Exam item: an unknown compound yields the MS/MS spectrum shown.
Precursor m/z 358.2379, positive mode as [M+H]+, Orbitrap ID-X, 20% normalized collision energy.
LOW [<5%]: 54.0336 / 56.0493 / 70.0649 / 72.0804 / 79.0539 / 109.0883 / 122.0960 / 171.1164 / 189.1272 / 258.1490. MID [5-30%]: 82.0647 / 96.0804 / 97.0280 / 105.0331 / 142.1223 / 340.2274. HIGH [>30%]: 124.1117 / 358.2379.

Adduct [M+H]+ -> M = 358.2379 - 1.0073 = 357.2306 Da
Neutral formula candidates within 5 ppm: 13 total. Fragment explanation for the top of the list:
C22H31NO3 +0.6 ppm, 100%
C15H31N7OS -1.3 ppm, 92%
C19H32FNO4 -2.6 ppm, 92%
C16H32N5O2P +3.5 ppm, 88%
C15H28FN7O2 +5.0 ppm, 91%
The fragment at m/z 97.0280 argues against C15H31N7OS, since only C22H31NO3 gives a fit, namely C5H5O2+.
Of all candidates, C22H31NO3 explains the product ions best (+0.6 ppm, RDBE 8).
Annotated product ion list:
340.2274 C22H30NO2+, loss of water (H2O)
142.1223 C8H16NO+, loss of C14H16O2
124.1117 C8H14N+, loss of C14H18O3
105.0331 C7H5O+, loss of C15H27NO2
97.0280 C5H5O2+, loss of C17H27NO
96.0804 C6H10N+, loss of C16H22O3
82.0647 C5H8N+, loss of C17H24O3
We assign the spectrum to oxybutynin, formula C22H31NO3, SMILES CCN(CC)CC#CCOC(=O)C(O)(c1ccccc1)C1CCCCC1.
